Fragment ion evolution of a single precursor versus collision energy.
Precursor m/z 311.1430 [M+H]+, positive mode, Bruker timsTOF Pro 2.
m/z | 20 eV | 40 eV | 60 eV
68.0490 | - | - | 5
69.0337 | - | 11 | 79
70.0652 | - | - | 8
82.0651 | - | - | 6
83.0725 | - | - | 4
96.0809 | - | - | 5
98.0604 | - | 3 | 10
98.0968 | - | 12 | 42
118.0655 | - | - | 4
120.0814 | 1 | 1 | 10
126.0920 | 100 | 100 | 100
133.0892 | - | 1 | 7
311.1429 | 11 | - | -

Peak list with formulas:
126.0920 C7H12NO+; 98.0968 C6H12N+; 98.0604 C5H8NO+; 69.0337 C4H5O+
Formula:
C15H22N2O3S
Proposed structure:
CCS(=O)(=O)c1ccc(NC(C)CN2CCCC2=O)cc1
Common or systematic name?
1-(2-{[4-(ethanesulfonyl)phenyl]amino}propyl)pyrrolidin-2-one
